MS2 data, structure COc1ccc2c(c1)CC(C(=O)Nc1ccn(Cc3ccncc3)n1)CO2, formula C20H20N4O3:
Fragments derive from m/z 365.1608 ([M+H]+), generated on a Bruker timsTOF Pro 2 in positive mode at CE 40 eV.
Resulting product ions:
92.0501 160 C6H6N+
93.0576 116 C6H7N+
96.0564 251 C4H6N3+
105.0704 140 C8H9+
135.0813 542 C9H11O+
137.0606 85 C8H9O2+
158.0719 117 C9H8N3+
163.0763 886 C10H11O2+
175.0989 999 C9H11N4+
187.0988 127 C10H11N4+
211.0988 500 C12H11N4+
229.1094 102 C12H13N4O+
